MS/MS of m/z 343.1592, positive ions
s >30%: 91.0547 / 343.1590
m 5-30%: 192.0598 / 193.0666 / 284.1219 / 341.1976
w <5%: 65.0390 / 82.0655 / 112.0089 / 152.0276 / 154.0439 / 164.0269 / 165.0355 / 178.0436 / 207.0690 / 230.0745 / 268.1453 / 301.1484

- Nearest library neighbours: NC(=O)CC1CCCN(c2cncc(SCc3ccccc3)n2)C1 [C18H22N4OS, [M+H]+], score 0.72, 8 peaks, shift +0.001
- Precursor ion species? [M+H]+
- Candidate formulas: C18H22N4OS (+1.4 ppm), C15H23FN4O2S (-1.9 ppm), C10H26N6O3S2 (+3.3 ppm), C11H19FN10S (+5.9 ppm); 55 CHNOPSFCl formulas within 10 ppm
- Neutral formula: C18H22N4OS
- What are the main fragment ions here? 284.1219 C16H18N3S+; 230.0745 C12H12N3S+; 192.0598 C9H10N3S+; 91.0547 C7H7+
- Which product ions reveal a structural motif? 91.0547 = benzyl/tropylium
- Structure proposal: CC(=O)NC1CCN(c2cncc(SCc3ccccc3)n2)CC1
- MS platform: Bruker timsTOF Pro 2
- Energy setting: 20/40/60 eV combined
- CCS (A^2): 177.0
